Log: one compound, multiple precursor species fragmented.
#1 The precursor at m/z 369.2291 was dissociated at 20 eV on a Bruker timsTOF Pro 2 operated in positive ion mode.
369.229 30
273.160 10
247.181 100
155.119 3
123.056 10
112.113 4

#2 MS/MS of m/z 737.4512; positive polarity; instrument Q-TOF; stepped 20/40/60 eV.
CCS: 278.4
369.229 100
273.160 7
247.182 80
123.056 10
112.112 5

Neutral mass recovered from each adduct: 368.2218 from 369.2291 as [M+H]+; 368.2220 from 737.4512 as [2M+H]+.
{"formula": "C21H28N4O2", "fragments": "from the [2M+H]+ precursor, 369.229 C21H29N4O2+, 273.160 C16H21N2O2+, 247.182 C15H23N2O+, 123.056 C6H7N2O+, 112.112 C7H14N+", "smiles": "CCc1[nH]ncc1C(=O)N1CC(C)C(CCNC(=O)Cc2ccccc2)C1"}
